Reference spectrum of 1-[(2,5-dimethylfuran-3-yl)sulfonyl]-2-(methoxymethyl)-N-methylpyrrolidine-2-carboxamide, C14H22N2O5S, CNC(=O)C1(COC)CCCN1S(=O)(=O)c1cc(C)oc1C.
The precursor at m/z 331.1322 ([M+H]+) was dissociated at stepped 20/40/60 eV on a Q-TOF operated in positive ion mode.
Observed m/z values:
Strong (above 30% of base peak): [114.0921]
Medium (5-30%): [82.0660 111.0447 139.0766 159.0118 272.0959 299.1075 331.1333]
Weak (below 5%): [95.0499 98.0609 112.0767 123.0925 242.0853]
CCS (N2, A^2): 170.6
